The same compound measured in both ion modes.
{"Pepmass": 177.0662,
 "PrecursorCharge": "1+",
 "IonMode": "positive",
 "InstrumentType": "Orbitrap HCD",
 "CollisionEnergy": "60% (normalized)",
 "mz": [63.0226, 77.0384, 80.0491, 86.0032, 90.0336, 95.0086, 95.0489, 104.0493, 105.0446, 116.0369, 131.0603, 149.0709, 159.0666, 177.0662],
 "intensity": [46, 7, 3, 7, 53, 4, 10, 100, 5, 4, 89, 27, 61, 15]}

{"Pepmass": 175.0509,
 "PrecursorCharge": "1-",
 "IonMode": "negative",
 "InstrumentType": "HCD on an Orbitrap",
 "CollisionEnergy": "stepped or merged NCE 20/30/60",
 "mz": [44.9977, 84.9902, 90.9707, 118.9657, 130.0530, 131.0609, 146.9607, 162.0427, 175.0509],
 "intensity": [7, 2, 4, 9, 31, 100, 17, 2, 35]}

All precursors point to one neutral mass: 176.0589 from 177.0662 as [M+H]+; 176.0582 from 175.0509 as [M-H]-.
FORMULA	C9H8N2O2
FRAGMENTS	from the [M-H]- precursor, 131.0609 C8H7N2-; 130.0530 C8H6N2-; 44.9977 CHO2-
SMILES	Cc1nc2c(C(=O)O)cccc2[nH]1
